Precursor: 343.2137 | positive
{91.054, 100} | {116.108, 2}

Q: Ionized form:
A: [M+H]+
Q: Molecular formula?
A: C19H26N4O2
Q: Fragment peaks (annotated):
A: 91.054 C7H7+
Q: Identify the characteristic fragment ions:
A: 91.054 = benzyl/tropylium
Q: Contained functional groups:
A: alcohol, urea, benzene ring, pyrrolidine, imidazole
Q: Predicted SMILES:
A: CC1CCN(C(=O)NCCc2nccn2Cc2ccccc2)C1CO
Q: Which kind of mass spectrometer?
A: Bruker timsTOF Pro 2
Q: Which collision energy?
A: 60 eV
Q: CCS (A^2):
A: 187.6
